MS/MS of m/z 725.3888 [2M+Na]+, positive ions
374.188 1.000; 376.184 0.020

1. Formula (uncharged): C18H29N3O2S
2. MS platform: Bruker timsTOF Pro 2
3. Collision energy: 20/40/60 eV combined
4. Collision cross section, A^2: 276.1
